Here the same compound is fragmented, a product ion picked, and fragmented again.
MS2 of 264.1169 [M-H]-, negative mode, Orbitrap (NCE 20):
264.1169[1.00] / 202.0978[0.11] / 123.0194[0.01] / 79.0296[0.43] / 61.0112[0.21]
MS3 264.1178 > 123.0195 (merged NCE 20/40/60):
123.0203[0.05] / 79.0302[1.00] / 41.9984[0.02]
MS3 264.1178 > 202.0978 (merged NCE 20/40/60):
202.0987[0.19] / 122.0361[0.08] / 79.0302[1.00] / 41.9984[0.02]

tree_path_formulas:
C13H18N3OS- -(C2H6S)-> C11H12N3O-
1. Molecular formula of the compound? C13H19N3OS
2. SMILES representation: CCSC1CCCC(NC(=O)c2cncnc2)C1
